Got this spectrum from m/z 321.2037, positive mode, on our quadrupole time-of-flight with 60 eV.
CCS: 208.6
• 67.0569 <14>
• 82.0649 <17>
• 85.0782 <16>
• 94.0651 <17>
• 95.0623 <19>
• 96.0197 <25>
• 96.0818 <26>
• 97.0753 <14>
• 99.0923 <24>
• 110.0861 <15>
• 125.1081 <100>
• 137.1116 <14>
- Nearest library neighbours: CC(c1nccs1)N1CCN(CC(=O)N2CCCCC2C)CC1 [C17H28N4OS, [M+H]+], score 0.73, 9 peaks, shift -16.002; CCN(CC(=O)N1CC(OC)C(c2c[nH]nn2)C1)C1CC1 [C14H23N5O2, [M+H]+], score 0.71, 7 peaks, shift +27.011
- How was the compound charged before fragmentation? [M+H]+
- What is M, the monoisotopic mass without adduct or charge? 320.1961
- Formulas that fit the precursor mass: C15H24N6O2 (+1.1 ppm), C20H29FS (-3.1 ppm), C14H28N2O6 (+5.3 ppm), C17H33ClOS (+7.4 ppm), C12H28N6O2S (-9.4 ppm); 20 CHNOPSFCl formulas within 10 ppm
- Composition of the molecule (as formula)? C15H24N6O2
- Best-matching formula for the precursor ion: C15H25N6O2+
- Structural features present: amide; tertiary amine; piperazine
- Molecule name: N-({1,4-diazabicyclo[2.2.2]octan-2-yl}methyl)-1-(oxan-4-yl)-1H-1,2,3-triazole-4-carboxamide
- Can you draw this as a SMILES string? O=C(NCC1CN2CCN1CC2)c1cn(C2CCOCC2)nn1
